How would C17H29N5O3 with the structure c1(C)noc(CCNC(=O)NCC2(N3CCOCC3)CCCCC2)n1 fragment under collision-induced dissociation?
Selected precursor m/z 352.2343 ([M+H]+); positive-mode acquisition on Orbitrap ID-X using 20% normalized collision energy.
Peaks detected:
[352.2339, 999; 225.1598, 951; 265.1659, 678; 128.0817, 572; 88.0755, 300; 171.0877, 243; 154.0610, 112]
